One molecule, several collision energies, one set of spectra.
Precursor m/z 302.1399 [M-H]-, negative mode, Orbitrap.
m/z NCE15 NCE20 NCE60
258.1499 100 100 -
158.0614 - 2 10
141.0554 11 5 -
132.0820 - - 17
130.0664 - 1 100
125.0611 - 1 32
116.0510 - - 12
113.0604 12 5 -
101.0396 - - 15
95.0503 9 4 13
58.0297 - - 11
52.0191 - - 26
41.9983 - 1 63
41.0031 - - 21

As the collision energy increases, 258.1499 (C16H20NO2-) gives way to 130.0664 (C9H8N-) as the dominant ion.
Which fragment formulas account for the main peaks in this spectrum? 258.1499 C16H20NO2-; 158.0614 C10H8NO-; 141.0554 C7H9O3-; 132.0820 C9H10N-; 130.0664 C9H8N-; 125.0611 C7H9O2-; 116.0510 C8H6N-; 113.0604 C6H9O2-
What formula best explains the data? C17H21NO4
What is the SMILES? O=C(O)C1c2ccccc2CCN1C(=O)CCC1CCCO1
